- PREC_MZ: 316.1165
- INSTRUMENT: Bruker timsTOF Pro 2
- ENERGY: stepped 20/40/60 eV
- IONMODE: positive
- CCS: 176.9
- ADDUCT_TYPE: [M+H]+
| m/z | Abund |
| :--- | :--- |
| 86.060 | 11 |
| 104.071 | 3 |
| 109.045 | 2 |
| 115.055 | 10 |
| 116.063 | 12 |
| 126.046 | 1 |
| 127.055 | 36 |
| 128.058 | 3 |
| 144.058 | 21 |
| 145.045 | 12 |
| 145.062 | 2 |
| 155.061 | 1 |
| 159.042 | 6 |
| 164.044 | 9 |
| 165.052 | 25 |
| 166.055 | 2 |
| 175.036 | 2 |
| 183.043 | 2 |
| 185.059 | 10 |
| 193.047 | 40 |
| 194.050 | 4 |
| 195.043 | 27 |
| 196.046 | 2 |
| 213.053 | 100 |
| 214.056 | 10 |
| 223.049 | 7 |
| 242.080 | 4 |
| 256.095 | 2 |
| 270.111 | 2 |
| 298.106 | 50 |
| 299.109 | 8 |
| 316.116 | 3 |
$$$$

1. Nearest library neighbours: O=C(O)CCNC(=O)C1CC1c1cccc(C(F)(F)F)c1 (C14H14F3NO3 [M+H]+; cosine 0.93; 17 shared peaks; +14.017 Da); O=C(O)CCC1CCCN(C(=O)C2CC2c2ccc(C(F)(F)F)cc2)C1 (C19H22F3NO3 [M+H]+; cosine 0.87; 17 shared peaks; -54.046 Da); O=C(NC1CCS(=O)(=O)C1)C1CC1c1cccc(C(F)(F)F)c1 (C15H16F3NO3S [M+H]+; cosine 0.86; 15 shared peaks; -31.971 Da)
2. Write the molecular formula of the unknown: C15H16F3NO3
3. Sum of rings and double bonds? 7
4. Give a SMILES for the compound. CC(CNC(=O)C1CC1c1ccc(C(F)(F)F)cc1)C(=O)O
